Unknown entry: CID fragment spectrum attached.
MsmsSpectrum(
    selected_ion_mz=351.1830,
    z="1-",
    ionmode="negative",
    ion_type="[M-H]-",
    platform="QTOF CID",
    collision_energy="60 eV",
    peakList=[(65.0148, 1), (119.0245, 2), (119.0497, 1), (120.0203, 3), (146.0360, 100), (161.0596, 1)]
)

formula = C20H24N4O2
groups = methoxy, tertiary amine, benzene ring, pyridine, piperidine, imidazole
smiles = COc1cccc(C2CCN(Cc3nc4ccc(OC)nc4[nH]3)CC2)c1
